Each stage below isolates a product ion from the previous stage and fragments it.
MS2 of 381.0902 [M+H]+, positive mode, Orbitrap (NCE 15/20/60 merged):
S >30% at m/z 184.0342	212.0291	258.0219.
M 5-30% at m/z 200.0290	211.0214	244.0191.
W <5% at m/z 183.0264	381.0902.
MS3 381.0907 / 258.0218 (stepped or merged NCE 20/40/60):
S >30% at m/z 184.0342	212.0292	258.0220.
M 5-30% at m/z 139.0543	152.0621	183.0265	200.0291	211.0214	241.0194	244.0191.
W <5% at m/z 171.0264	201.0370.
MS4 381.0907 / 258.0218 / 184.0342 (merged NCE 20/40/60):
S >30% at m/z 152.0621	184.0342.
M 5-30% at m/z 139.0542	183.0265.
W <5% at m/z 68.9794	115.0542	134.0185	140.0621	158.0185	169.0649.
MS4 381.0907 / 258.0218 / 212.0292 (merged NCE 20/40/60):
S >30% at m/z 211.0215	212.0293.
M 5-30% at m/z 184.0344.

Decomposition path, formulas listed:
C20H17N2O4S+, minus C7H9NO gives C13H8NO3S+, minus CNO3 gives C12H8S+
C20H17N2O4S+, minus C7H9NO gives C13H8NO3S+, minus NO2 gives C13H8OS+
Give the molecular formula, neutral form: C20H16N2O4S. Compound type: Benzene and substituted derivatives / Anilides. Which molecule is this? RN-18. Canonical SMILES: COc1ccccc1NC(=O)c1ccccc1Sc1ccc([N+](=O)[O-])cc1.
